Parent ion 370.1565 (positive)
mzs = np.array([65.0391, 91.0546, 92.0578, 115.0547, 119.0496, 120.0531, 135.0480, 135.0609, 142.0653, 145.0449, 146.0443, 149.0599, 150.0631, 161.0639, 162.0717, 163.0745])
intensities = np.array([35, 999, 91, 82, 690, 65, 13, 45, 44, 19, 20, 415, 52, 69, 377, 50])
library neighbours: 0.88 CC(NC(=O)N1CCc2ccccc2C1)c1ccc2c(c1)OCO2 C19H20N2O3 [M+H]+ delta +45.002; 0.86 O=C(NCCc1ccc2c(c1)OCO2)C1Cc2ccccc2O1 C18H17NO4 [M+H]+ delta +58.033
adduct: [M+H]+
neutral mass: 369.1489
formula: C20H20FN3O3
rdbe: 12
smiles: CC(NC(=O)NCCc1c[nH]c2ccc(F)cc12)c1ccc2c(c1)OCO2
name: 1-[1-(1,3-dioxaindan-5-yl)ethyl]-3-[2-(5-fluoro-1H-indol-3-yl)ethyl]urea
instrument: Bruker timsTOF Pro 2
collision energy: 60 eV
ccs: 181.1
